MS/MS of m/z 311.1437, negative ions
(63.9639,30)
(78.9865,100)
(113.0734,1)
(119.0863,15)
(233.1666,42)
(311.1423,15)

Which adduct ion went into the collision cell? [M-H]-
Which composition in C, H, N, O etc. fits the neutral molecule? C15H24N2O3S
Which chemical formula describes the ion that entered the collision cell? C15H23N2O3S-
Annotate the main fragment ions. 233.1666 C14H21N2O-, 119.0863 C9H11-, 78.9865 CH3O2S-, 63.9639 O2S-
Best-matching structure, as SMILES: Cc1ccc(CC(C)NC(=O)CN(C)S(C)(=O)=O)c(C)c1
Instrument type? Bruker timsTOF Pro 2
Energy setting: 20/40/60 eV combined
CCS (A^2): 176.9
